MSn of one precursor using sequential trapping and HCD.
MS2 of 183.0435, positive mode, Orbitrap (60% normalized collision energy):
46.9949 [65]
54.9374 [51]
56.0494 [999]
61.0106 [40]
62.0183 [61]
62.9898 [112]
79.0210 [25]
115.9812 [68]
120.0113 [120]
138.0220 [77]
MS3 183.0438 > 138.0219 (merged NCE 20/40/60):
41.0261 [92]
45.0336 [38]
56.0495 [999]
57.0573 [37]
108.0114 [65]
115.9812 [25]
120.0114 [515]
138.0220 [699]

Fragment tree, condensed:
C4H11N2O4S+ -(CH3NO)-> C3H8NO3S+
What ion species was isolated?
[M+H]+
Best-fit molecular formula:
C4H10N2O4S
Propose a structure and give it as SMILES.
S(=O)(=O)(O)CCNCC(N)=O
